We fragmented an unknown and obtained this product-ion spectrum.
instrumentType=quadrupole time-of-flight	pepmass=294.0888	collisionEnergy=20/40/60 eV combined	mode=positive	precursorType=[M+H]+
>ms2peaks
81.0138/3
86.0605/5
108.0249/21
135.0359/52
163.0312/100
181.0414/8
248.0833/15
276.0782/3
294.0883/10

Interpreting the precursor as [M+H]+ gives M = 294.0888 - 1.0073, i.e. 293.0815 Da.
Got 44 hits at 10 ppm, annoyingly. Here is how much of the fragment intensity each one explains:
C13H12FN3O4 +1.2 ppm, 100%
C11H9F2N7O -7.3 ppm, 99%
C12H15F3NO2P +7.8 ppm, 100%
Fragment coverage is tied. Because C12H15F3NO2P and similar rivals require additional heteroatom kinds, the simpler C13H12FN3O4 is chosen (+1.2 ppm; RDBE 9).
Peak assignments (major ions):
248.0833 C12H11FN3O2+, loss of formic acid (or H2O + CO) (CH2O2)
163.0312 C8H4FN2O+, loss of C5H9NO3
135.0359 C7H4FN2+, loss of C6H9NO4
86.0605 C4H8NO+, loss of C9H5FN2O3
This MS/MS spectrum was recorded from C1CN(C(=O)c2cc(F)cc3[nH]cnc23)C(C(=O)O)CO1, which has the formula C13H12FN3O4.
